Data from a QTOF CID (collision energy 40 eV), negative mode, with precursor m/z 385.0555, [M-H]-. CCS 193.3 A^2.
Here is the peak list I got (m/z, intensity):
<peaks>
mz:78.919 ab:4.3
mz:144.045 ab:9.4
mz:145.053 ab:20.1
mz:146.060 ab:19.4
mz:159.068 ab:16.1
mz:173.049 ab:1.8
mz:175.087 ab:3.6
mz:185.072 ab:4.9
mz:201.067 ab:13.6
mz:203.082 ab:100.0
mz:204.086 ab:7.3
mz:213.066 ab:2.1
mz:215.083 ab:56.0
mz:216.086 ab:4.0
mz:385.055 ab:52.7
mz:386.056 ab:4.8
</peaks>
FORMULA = C19H19BrN2O2
SMILES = CN(CCc1ccc(Br)cc1)C(=O)c1ccc2c(c1)CCC(=O)N2
